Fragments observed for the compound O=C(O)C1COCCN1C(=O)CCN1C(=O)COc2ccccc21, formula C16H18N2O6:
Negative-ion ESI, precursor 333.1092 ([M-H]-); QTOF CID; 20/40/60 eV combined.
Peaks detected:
[71.014,8] = C3H3O2-;
[93.034,4] = C6H5O-;
[118.030,15] = C7H4NO-;
[120.045,42] = C7H6NO-;
[130.051,2] = C5H8NO3-;
[148.040,100] = C8H6NO2-;
[184.061,50] = C8H10NO4-;
[333.108,5] = C16H17N2O6-
CCS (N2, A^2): 175.0
